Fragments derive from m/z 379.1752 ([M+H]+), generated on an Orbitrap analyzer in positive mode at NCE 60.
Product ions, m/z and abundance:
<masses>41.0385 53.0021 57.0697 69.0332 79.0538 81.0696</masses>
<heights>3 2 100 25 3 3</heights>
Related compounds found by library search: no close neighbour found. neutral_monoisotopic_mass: 378.1679. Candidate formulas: C11H28FN4O7P (-0.1 ppm), C20H26O7 (+0.2 ppm), C19H24F2N4S (-2.8 ppm), C12H29F2N4O3PS (+3.5 ppm), C13H23FN6O6 (+4.3 ppm); 47 CHNOPSFCl formulas within 5 ppm. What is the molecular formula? C20H26O7. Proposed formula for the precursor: C20H27O7+. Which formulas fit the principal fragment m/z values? 69.0332 C4H5O+, 57.0697 C4H9+, 41.0385 C3H5+. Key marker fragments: 57.0697 = butyl cation. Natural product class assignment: Terpenoids / Sesquiterpenoids / Germacrane sesquiterpenoids. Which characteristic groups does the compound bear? ester, lactone, ketone, alcohol. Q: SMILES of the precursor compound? CC(CC)C(=O)OC1C2OC(=O)C(=C)C2CC(=O)C(C)C1(O)C(=O)C=CC.
